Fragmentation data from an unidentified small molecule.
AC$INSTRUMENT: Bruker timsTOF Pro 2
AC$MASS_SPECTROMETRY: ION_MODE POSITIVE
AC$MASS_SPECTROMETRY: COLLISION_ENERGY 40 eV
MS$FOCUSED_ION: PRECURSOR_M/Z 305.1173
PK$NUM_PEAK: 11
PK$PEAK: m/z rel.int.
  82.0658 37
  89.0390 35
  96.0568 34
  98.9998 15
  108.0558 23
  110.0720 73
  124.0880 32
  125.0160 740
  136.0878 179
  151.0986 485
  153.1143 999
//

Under [M+H]+, neutral M equals 305.1173 - 1.0073 = 304.1100 Da.
Of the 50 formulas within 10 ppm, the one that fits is C15H17ClN4O (+3.1 ppm, RDBE 9).
With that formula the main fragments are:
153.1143 C7H13N4+, loss of C8H5ClO
151.0986 C7H11N4+, loss of C8H7ClO
136.0878 C7H10N3+, loss of C8H8ClNO
125.0160 C7H6Cl+, loss of C8H12N4O; chlorobenzyl
124.0880 C6H10N3+, loss of C9H8ClNO
110.0720 C5H8N3+, loss of C10H10ClNO
96.0568 C4H6N3+, loss of C11H12ClNO
89.0390 C7H5+, loss of C8H13ClN4O
82.0658 C5H8N+, loss of C10H10ClN3O
Fragment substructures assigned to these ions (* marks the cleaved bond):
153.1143 *N1CCC(c2nnc[nH]2)CC1
151.0986 *N1CCC(c2nnc[nH]2)CC1
136.0878 *CCC(CC*)c1nnc[nH]1
125.0160 *Cc1ccc(Cl)cc1
Structure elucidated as c1cc(CC(=O)N2CCC(c3nnc[nH]3)CC2)ccc1Cl; its formula is C15H17ClN4O.
